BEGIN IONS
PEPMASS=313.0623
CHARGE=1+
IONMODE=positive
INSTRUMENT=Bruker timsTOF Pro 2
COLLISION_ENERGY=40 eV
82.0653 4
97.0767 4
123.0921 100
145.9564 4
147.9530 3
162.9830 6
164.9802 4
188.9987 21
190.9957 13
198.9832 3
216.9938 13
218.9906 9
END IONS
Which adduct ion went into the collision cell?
[M+H]+
What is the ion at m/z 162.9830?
C5H5Cl2N2+
Assigned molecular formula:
C13H14Cl2N4O
Elucidated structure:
Cc1cc(C)n(C(C)C(=O)Nc2cc(Cl)c(Cl)cn2)n1
